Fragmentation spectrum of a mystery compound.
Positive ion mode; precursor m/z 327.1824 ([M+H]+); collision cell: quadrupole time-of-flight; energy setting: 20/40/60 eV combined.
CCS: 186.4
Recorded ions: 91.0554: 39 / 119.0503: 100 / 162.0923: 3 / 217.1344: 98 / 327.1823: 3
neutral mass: 326.1743
precursor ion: C18H23N4O2+
fragments: 217.1344 C13H17N2O+, 162.0923 C10H12NO+, 119.0503 C8H7O+, 91.0554 C7H7+
formula: C18H22N4O2
rdbe: 10
groups: amide; tertiary amine; benzene ring; piperazine
name: 1-[(3-cyclopropyl-1,2,4-oxadiazol-5-yl)methyl]-4-(4-methylbenzoyl)piperazine
smiles: Cc1ccc(C(=O)N2CCN(Cc3nc(C4CC4)no3)CC2)cc1
